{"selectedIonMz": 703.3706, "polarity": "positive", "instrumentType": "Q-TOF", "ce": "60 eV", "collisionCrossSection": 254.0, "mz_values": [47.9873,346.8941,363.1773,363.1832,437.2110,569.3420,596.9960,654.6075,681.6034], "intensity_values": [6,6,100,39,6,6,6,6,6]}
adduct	[2M+Na]+
formula	C19H24N4O2
